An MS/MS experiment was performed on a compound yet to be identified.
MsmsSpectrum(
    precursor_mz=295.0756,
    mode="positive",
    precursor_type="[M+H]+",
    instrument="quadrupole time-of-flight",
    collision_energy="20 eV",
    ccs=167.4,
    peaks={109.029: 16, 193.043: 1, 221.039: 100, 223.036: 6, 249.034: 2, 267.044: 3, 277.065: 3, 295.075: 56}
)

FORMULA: C13H14N2O4S
SMILES: CCOC(=O)Cc1csc(NC(=O)c2occc2C)n1
